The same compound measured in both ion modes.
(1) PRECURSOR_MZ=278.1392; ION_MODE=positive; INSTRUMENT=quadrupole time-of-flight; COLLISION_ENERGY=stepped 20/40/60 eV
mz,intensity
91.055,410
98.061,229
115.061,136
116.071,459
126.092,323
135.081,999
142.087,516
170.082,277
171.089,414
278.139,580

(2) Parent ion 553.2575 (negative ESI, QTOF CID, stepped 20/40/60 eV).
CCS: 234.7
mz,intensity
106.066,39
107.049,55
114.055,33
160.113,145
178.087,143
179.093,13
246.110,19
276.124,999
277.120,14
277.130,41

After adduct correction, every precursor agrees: 277.1319 from 278.1392 as [M+H]+; 277.1324 from 553.2575 as [2M-H]-.
{"formula": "C15H19NO4", "fragments": "from the [M+H]+ precursor, 171.089 C8H13NO3+, 142.087 C7H12NO2+, 135.081 C9H11O+, 116.071 C5H10NO2+, 91.055 C7H7+", "smiles": "Cc1cccc(OC(C)C(=O)N2CCC(C(=O)O)C2)c1", "name": "1-[2-(3-methylphenoxy)propanoyl]pyrrolidine-3-carboxylic acid"}
